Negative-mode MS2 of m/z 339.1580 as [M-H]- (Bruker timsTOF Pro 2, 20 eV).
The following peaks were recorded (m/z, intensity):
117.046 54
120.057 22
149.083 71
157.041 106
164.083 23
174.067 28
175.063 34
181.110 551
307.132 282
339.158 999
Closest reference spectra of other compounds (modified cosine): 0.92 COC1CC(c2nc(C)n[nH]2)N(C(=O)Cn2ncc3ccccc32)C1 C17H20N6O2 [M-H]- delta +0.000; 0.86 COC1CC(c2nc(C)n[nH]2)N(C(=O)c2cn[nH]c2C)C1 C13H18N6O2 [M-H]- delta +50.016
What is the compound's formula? C17H20N6O2
Any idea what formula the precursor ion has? C17H19N6O2-
What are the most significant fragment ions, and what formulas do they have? 307.132 C16H15N6O-; 181.110 C8H13N4O-; 157.041 C9H5N2O-
SMILES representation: COC1CC(c2nc(C)n[nH]2)N(C(=O)Cn2cc3ccccc3n2)C1
Identity: 2-(2H-indazol-2-yl)-1-[(2S,4R)-4-methoxy-2-(3-methyl-1H-1,2,4-triazol-5-yl)pyrrolidin-1-yl]ethan-1-one
